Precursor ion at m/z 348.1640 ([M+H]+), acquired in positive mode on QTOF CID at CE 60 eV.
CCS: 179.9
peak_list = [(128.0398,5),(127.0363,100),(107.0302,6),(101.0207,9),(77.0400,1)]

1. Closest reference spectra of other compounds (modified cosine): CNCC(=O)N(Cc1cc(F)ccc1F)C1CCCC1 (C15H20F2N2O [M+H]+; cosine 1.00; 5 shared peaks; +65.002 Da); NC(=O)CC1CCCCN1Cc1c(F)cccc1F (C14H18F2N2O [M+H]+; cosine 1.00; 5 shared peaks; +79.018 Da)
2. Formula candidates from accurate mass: C14H28F3NOS2 (+0.8 ppm), C17H19F2N5O (+2.8 ppm), C15H25NO8 (-3.7 ppm), C10H22N9O3P (-4.6 ppm), C16H27ClFN3S (-8.9 ppm); 48 CHNOPSFCl formulas within 10 ppm
3. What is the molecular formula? C17H19F2N5O
4. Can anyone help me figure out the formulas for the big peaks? 127.0363 C7H5F2+
5. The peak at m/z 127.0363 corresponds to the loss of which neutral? C10H15N5O
6. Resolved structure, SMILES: CN(C)CCN(Cc1ccc(F)c(F)c1)c1ncnc2onc(C)c12
